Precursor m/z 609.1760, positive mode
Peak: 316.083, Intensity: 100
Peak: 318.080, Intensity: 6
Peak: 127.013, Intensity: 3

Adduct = [2M+Na]+
Neutral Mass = 293.0931
Formula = C14H16ClN3O2
Instrument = Bruker timsTOF Pro 2
Collision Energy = 60 eV
Ccs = 266.9
